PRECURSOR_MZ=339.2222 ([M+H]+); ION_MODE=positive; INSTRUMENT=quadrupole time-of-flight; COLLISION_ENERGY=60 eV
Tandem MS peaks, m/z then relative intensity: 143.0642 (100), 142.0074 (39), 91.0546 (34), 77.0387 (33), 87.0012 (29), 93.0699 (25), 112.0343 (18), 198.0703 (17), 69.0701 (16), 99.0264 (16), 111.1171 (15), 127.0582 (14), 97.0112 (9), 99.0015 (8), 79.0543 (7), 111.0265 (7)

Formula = C17H30N4OS
Smiles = C1CCCCC1C(C)N(C)C(=O)NCc1nnc(C(C)(C)C)s1
